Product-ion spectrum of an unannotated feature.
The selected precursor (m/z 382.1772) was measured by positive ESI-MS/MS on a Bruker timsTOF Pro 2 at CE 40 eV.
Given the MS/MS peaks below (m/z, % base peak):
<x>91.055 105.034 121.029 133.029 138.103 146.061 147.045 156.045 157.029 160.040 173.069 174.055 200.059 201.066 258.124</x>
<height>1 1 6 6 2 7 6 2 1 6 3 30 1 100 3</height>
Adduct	[M+H]+
Neutral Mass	381.1689
Precursor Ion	C21H24N3O4+
Fragments	201.066 C11H9N2O2+, 174.055 C10H8NO2+, 146.061 C9H8NO+
Formula	C21H23N3O4
Rdbe	12
Groups	amide; methoxy; benzene ring; pyrazole
Name	N-[2-(4-methoxyphenoxy)propyl]-2-[(1-methyl-1H-pyrazol-4-yl)oxy]benzamide
Smiles	COc1ccc(OC(C)CNC(=O)c2ccccc2Oc2cnn(C)c2)cc1
